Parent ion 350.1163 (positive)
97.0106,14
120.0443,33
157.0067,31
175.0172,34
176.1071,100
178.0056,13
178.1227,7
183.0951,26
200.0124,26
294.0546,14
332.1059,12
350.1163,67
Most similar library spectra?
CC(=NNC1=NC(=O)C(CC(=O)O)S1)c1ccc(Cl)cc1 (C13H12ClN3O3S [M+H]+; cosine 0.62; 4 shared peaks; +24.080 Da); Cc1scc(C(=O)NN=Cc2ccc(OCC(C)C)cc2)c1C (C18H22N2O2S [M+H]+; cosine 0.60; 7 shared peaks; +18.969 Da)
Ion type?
[M+H]+
Neutral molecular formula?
C16H19N3O4S
MS2 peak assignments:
200.0124 C6H6N3O3S+, 176.1071 C11H14NO+, 175.0172 C5H7N2O3S+, 157.0067 C5H5N2O2S+, 120.0443 C7H6NO+
What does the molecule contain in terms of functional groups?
carboxylic acid, thioether, benzene ring
What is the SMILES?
CCCCOc1ccc(C=NNC2=NC(=O)C(CC(=O)O)S2)cc1
MS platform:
Orbitrap ID-X
Which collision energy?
NCE 30
